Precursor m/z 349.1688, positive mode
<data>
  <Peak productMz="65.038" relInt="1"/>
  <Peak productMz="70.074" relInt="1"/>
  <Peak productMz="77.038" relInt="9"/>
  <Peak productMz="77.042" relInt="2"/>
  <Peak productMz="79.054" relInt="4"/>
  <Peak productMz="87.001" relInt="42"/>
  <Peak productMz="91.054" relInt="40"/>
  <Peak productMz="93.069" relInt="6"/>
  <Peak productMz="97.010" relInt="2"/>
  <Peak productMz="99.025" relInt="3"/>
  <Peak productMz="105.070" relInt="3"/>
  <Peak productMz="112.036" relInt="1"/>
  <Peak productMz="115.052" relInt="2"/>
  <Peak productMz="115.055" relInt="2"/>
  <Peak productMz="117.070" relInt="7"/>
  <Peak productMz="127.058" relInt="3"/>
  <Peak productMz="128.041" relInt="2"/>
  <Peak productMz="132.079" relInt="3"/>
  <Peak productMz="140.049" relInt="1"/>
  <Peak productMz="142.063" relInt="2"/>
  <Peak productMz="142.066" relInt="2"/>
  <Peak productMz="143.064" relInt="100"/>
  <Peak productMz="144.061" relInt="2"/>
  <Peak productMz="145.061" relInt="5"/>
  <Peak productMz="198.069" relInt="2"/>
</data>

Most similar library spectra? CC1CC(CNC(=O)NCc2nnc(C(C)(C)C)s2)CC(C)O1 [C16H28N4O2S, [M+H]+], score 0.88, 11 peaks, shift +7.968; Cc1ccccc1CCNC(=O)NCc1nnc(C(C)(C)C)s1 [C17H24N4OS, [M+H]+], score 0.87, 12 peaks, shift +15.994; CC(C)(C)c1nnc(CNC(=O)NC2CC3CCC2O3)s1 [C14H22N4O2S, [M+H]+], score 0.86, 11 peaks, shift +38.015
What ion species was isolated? [M+H]+
Elemental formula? C17H24N4O2S
Notable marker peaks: 91.054 = benzyl/tropylium, 77.038 = phenyl
Substructures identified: alcohol, urea, benzene ring
Any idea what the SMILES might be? CC(C)(C)c1nnc(CNC(=O)NC(CO)Cc2ccccc2)s1
Instrument: Bruker timsTOF Pro 2
CE: 60 eV
Collision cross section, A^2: 183.9
